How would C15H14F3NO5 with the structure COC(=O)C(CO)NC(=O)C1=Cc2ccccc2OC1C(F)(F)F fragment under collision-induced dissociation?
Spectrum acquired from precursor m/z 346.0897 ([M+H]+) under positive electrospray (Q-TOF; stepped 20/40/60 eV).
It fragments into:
227.032 : 100 = C11H6F3O2+ | 177.035 : 40 | 133.045 : 20 | 183.042 : 11 = C10H6F3+ | 151.035 : 7 = C9H5F2+ | 163.036 : 6 = C10H5F2+ | 149.040 : 6 | 182.034 : 5 = C10H5F3+ | 199.037 : 5 = C10H6F3O+ | 328.079 : 3 = C15H13F3NO4+
Ion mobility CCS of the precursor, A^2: 171.0
